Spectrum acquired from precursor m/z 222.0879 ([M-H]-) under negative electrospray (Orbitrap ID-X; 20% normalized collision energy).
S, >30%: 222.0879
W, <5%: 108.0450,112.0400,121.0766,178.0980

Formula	C10H13N3O3
Rdbe	6
Groups	carboxylic acid, lactam, pyrazole
Name	1-methyl-2-(1-methyl-1H-pyrazol-4-yl)-5-oxopyrrolidine-3-carboxylic acid
Smiles	c1nn(C)cc1C1C(C(=O)O)CC(=O)N1C
